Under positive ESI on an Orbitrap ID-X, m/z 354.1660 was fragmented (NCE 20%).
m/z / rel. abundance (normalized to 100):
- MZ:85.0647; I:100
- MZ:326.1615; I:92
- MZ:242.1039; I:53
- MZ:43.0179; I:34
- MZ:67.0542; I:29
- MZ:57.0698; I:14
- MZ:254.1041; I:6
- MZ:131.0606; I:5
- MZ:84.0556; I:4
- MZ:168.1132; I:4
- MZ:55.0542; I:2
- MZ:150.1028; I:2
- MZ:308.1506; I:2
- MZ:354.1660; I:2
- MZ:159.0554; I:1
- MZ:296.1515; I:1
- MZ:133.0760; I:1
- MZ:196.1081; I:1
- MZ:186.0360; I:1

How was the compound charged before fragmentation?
[M+H]+
What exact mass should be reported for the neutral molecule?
353.1600
Which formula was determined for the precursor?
C17H20N7O2+
For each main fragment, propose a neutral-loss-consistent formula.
131.0606 C8H7N2+; 85.0647 C5H9O+; 67.0542 C5H7+; 57.0698 C4H9+; 43.0179 C2H3O+
Assign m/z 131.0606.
C8H7N2+
Loss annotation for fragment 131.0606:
C9H13N5O2
Do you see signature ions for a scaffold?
57.0698 = butyl cation
Formula:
C17H19N7O2
What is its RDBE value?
12
What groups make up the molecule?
amide; benzene ring; pyrazole
Can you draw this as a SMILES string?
O=C(Cc1ccc(-n2cnnn2)cc1)Nc1cnn(CC2CCCO2)c1
